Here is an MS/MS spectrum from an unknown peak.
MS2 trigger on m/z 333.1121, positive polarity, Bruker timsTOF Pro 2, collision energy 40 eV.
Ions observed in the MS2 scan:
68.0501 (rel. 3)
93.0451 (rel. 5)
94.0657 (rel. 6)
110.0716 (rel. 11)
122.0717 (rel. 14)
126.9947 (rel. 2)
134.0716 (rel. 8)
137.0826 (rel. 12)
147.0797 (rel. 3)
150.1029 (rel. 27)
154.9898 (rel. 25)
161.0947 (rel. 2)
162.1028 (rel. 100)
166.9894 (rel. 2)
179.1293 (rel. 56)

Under [M+H]+, neutral M equals 333.1121 - 1.0073 = 332.1048 Da.
Mass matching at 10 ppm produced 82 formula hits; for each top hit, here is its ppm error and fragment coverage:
C9H17ClN10S +0.4 ppm, 100%
C11H14F2N6O4 +1.1 ppm, 100%
C13H20N2O6S +1.9 ppm, 100%
C14H16N6O2S -2.2 ppm, 100%
C16H17ClN4O2 +2.5 ppm, 100%
NOTE: C16H17ClN4O2 and C9H17ClN10S tie on coverage -> reporting C16H17ClN4O2 (+2.5 ppm, RDBE 10)
Formulas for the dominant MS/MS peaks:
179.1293 C9H15N4+, loss of C7H3ClO2
162.1028 C9H12N3+, loss of C7H6ClNO2
154.9898 C7H4ClO2+, loss of C9H14N4
150.1029 C8H12N3+, loss of C8H6ClNO2
137.0826 C6H9N4+, loss of C10H9ClO2
134.0716 C7H8N3+, loss of C9H10ClNO2
122.0717 C6H8N3+, loss of C10H10ClNO2
110.0716 C5H8N3+, loss of C11H10ClNO2
94.0657 C6H8N+, loss of C10H10ClN3O2
Here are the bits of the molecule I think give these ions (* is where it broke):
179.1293 *NCc1nnc(C2CC2)n1C1CC1
162.1028 *Cc1nnc(C2CC2)n1C1CC1
154.9898 *C(=O)c1cc(Cl)ccc1O
150.1029 *c1nnc(C2CC2)n1C1CC1
Note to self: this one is C1(n2c(CNC(=O)c3cc(Cl)ccc3O)nnc2C2CC2)CC1, C16H17ClN4O2.
